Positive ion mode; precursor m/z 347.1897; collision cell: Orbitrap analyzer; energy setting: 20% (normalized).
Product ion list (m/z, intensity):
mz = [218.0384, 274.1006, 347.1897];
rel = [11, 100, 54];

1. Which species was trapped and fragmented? [M+H]+
2. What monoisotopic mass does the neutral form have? 346.1827
3. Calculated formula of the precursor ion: C18H27N4OS+
4. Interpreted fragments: 274.1006 C14H16N3OS+; 218.0384 C10H8N3OS+
5. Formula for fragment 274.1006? C14H16N3OS+
6. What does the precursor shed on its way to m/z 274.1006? C4H11N
7. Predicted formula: C18H26N4OS
8. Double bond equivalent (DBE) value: 8
9. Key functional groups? amide, thioether, benzene ring, pyrimidine
10. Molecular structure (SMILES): CCCCNc1nc(SCC(=O)NC(C)CC)nc2ccccc12
